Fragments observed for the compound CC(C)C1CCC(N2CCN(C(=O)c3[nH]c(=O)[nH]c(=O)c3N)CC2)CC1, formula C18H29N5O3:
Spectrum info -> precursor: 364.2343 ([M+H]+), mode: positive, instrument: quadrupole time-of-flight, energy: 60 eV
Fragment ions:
strong (>30%): 126.030 [C4H4N3O2+] 87.092 [C4H11N2+]
medium (5-30%): 180.041 [C7H6N3O3+] 163.015 [C7H3N2O3+] 154.026 [C5H4N3O3+] 152.046 [C6H6N3O2+] 83.086 [C6H11+] 83.025 [C3H3N2O+]
weak (<5%): 223.084 [C9H11N4O3+] 211.218 [C13H27N2+] 194.057 [C8H8N3O3+] 178.062 [C8H8N3O2+] 135.019 111.019 [C4H3N2O2+] 109.039 [C5H5N2O+] 109.004 [C4HN2O2+] 85.076 [C4H9N2+] 84.069 [C4H8N2+] 83.061 [C4H7N2+] 69.070 [C5H9+]
CCS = 196.7
